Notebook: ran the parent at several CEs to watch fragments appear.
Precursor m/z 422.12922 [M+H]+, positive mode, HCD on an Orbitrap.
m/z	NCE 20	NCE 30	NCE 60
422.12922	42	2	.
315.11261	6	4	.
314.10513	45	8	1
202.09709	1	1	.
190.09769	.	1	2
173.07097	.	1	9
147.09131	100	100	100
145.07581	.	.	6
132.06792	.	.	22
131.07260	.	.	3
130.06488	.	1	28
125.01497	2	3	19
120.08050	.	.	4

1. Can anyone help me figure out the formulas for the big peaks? 314.10513 C17H17ClN3O+; 147.09131 C9H11N2+; 132.06792 C8H8N2+; 130.06488 C9H8N+; 125.01497 C7H6Cl+
2. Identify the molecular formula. C20H24ClN3O3S
3. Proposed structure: c1cc(Cl)ccc1CNC(=O)Nc1ccc2c(c1)CCCN2S(=O)(=O)CCC
